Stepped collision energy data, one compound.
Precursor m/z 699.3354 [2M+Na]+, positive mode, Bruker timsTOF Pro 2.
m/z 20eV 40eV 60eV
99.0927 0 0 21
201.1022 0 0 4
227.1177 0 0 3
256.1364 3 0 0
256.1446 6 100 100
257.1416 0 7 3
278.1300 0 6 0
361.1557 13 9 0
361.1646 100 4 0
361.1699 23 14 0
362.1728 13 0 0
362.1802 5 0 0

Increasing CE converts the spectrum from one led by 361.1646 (C19H22N4NaO2+) to one led by 256.1446 (C15H18N3O+).
Fragments	361.1646 C19H22N4NaO2+; 256.1446 C15H18N3O+; 99.0927 C5H11N2+
Formula	C19H22N4O2
Smiles	Cc1cc(CN2CCN(C(=O)CCc3ccc(C#N)cc3)CC2)no1
Name	4-(3-{4-[(5-methyl-1,2-oxazol-3-yl)methyl]piperazin-1-yl}-3-oxopropyl)benzonitrile
